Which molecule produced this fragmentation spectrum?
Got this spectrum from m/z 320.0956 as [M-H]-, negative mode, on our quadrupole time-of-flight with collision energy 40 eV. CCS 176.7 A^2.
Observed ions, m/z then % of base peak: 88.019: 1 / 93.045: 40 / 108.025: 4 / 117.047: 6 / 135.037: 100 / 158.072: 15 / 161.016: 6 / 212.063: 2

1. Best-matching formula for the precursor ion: C17H11FN5O-
2. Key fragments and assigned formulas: 161.016 C8H2FN2O-; 158.072 C9H8N3-; 135.037 C7H4FN2-; 108.025 C6H3FN-; 93.045 C5H5N2-
3. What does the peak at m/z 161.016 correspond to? C8H2FN2O-
4. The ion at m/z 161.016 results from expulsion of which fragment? C9H9N3
5. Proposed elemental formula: C17H12FN5O
6. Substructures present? amide, nitrile, benzene ring, pyridine, pyrazole, aryl fluoride
7. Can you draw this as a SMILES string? Cc1c(C(=O)Nc2ccc(F)c(C#N)c2)cnn1-c1ccccn1
8. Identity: N-(3-cyano-4-fluorophenyl)-5-methyl-1-(pyridin-2-yl)-1H-pyrazole-4-carboxamide
